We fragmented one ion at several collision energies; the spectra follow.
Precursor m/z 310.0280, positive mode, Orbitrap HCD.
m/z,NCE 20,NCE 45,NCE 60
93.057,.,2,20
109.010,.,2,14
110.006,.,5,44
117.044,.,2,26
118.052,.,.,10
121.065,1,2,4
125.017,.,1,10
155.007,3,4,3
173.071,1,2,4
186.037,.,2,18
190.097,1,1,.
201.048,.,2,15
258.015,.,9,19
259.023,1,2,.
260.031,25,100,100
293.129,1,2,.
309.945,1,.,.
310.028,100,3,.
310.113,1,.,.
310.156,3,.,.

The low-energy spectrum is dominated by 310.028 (C13H10F2N3S2+), the high-energy spectrum by 260.031 (C12H10N3S2+).
Question: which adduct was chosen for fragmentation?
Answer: [M+H]+
Question: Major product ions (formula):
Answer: 260.031 C12H10N3S2+; 258.015 C12H8N3S2+
Question: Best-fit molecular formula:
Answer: C13H9F2N3S2
Question: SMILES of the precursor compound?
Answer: FC(F)Sc1nnc(-c2cccs2)n1-c1ccccc1
